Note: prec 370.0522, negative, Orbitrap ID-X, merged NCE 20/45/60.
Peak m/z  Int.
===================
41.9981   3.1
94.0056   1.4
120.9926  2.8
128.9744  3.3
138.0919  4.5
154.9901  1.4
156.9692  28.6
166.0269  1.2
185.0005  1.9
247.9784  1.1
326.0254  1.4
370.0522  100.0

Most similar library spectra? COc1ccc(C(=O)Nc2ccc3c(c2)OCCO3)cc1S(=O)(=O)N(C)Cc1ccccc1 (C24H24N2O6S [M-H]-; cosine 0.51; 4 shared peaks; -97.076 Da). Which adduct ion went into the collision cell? [M-H]-. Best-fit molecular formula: C16H18ClNO5S. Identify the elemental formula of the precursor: C16H17ClNO5S-. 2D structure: O=C(CC1CCC2CC12)NS(=O)(=O)c1cc2c(cc1Cl)OCCO2.
